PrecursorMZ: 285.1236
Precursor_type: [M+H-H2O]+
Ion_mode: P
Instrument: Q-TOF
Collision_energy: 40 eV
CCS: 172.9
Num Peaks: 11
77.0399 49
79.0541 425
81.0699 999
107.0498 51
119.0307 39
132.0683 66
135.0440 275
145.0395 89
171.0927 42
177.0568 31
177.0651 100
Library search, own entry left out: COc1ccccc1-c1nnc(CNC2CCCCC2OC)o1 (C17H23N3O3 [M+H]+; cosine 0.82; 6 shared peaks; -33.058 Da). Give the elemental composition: C16H18N2O4. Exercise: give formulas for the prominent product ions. 177.0651 C9H9N2O2+, 145.0395 C8H5N2O+, 135.0440 C8H7O2+, 81.0699 C6H9+, 79.0541 C6H7+. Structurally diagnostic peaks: 77.0399 = phenyl. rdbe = 9. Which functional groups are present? ester; alcohol; methoxy; benzene ring. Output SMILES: c1(-c2ccc(C(=O)OC)cc2)noc(CC2(O)CCCC2)n1.
